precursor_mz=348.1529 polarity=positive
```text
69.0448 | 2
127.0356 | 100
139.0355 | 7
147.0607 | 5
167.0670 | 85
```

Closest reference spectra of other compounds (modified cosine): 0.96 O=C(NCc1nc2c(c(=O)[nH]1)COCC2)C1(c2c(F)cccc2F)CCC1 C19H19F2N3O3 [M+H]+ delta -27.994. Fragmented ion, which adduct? [M+H]+. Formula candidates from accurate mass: C8H20F3N9OS (-2.1 ppm), C12H27ClFN3O3S (+3.0 ppm), C18H19F2N3O2 (+3.1 ppm), C12H21F4N3O4 (-3.4 ppm), C17H27ClFNOS (-8.5 ppm); 62 CHNOPSFCl formulas within 10 ppm. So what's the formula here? C18H19F2N3O2. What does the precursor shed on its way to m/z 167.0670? C8H11N3O2. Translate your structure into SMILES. O=C(NC1CC(O)C1n1cccn1)C1(c2c(F)cccc2F)CCC1. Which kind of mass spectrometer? Bruker timsTOF Pro 2. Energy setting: 40 eV. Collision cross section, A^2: 172.1.
